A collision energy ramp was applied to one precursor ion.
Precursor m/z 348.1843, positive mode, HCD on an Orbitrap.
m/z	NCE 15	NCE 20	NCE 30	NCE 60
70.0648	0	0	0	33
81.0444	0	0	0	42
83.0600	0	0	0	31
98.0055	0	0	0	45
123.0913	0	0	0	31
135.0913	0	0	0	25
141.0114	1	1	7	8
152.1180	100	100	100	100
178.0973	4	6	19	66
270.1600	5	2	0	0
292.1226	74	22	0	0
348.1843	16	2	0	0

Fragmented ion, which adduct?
[M+H]+
Deduce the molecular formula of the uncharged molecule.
C17H25N5OS
Candidate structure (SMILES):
CC(C)(C)n1cncc1C1CCCN(C(=O)NCc2nccs2)C1
